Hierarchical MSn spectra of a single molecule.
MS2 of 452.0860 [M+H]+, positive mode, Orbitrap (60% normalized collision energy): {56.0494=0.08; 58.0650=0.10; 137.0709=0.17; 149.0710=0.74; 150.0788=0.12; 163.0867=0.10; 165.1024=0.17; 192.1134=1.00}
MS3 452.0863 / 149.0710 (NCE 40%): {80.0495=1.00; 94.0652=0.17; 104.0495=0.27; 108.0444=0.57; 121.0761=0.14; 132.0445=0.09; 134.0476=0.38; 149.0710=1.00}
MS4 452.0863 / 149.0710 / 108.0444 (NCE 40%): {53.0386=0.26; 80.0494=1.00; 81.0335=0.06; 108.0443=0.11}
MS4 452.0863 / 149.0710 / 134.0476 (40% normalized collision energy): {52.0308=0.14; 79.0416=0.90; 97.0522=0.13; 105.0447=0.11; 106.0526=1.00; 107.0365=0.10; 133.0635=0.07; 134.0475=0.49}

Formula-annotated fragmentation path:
C20H23ClN3O3S2+, minus C12H14ClNO2S2 gives C8H9N2O+, minus C2H3N gives C6H6NO+
C20H23ClN3O3S2+, minus C12H14ClNO2S2 gives C8H9N2O+, minus CH3 gives C7H6N2O+
Question: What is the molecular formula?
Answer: C20H22ClN3O3S2
Question: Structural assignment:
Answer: COc1ccc(NS(=O)(=O)c2sc3ccc(Cl)cc3c2C)cc1N1CCNCC1
